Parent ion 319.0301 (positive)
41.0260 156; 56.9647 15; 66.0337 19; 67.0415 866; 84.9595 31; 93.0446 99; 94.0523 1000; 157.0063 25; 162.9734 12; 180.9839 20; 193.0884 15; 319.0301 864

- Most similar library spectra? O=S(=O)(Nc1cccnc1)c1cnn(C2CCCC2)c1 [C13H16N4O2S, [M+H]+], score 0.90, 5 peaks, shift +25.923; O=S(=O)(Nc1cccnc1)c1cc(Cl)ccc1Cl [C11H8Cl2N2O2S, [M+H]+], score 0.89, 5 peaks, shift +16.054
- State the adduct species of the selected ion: [M+H]+
- Which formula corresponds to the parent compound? C15H11ClN2O2S
- Note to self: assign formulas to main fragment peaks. 94.0523 C5H6N2+; 93.0446 C5H5N2+
- Rings/DBs: 11
- Structure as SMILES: O=S(=O)(Nc1cccnc1)c1ccc(Cl)c2ccccc12
- Known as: 4-chloro-N-pyridin-3-ylnaphthalene-1-sulfonamide
- MS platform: Orbitrap ID-X, MSn scans merged into one pseudo-MS2
- Collision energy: merged NCE 20/40/45/60
